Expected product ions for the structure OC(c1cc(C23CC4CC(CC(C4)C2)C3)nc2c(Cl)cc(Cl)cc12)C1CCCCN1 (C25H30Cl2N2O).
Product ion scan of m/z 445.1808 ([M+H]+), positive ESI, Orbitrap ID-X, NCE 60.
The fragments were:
No.,mz,Relative intensity
1,84.081,100
2,135.117,85
3,427.172,68
4,106.065,47
5,95.060,27
6,82.065,18
7,93.070,16
8,107.085,16
9,79.054,15
10,133.076,10
11,56.049,8
12,96.081,7
13,384.130,6
14,55.054,6
